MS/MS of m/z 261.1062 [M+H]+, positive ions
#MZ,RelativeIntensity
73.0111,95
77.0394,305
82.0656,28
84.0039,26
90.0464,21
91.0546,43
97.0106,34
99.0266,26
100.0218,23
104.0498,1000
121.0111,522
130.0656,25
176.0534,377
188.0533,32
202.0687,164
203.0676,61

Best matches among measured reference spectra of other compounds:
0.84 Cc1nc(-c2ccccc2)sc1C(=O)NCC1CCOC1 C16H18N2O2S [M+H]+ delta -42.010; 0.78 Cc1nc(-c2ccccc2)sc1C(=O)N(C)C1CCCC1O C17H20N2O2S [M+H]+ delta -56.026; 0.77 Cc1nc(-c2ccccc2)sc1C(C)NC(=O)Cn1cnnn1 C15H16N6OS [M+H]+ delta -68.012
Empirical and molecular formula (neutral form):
C14H16N2OS
Structural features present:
amide; benzene ring; thiazole
SMILES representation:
CC(=O)NC(C)c1sc(-c2ccccc2)nc1C
Instrument:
Bruker timsTOF Pro 2
CE:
60 eV
Collision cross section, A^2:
160.1
